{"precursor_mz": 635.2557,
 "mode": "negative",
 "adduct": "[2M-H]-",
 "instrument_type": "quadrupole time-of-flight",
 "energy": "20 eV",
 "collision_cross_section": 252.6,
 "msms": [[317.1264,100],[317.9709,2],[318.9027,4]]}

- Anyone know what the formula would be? C15H18N4O4
- Parent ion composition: C30H35N8O8-
